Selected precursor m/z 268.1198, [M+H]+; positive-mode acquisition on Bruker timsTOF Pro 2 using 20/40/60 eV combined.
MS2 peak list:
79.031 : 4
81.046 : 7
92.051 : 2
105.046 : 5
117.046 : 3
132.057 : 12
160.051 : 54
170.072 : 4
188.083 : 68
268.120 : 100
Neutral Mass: 267.1120
Formula: C14H13N5O
Groups: amide; benzene ring; imidazole
Name: N-(1-ethyl-1H-1,3-benzodiazol-2-yl)pyrazine-2-carboxamide
Smiles: CCn1c(NC(=O)c2cnccn2)nc2ccccc21
